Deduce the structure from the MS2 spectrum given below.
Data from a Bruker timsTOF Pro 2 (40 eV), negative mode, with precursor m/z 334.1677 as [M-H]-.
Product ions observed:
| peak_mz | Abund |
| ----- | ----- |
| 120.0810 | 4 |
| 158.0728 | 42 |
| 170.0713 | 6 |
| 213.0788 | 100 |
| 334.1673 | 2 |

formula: C19H21N5O
smiles: CC(C)(C(=O)NCCc1nc(-c2ccccc2)n[nH]1)c1ccccn1
